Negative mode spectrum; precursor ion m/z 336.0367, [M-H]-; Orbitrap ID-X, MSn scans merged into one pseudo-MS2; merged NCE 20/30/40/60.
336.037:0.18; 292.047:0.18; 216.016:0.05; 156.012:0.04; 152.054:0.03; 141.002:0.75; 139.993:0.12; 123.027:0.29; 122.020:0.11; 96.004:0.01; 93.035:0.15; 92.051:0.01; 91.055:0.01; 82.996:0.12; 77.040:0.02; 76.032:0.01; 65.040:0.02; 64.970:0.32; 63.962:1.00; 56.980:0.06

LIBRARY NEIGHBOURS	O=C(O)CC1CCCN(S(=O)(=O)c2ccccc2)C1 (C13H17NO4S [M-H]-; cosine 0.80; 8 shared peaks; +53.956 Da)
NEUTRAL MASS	337.0442
CANDIDATE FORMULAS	C15H15NO4S2 (-0.8 ppm), C11H12FNO10 (-1.6 ppm), C7H8F5N5O5 (-1.7 ppm), C21H5F2N3 (-3.5 ppm), C9H12ClF4N3O4 (-3.8 ppm); 48 CHNOPSFCl formulas within 5 ppm
FORMULA	C15H15NO4S2
NEUTRAL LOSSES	CO2 (carbon dioxide) to 292.047
GROUPS	carboxylic acid, sulfonamide, benzene ring, pyrrolidine, thiophene
SMILES	O=C(O)c1ccc(S(=O)(=O)N2CCCC2c2ccsc2)cc1
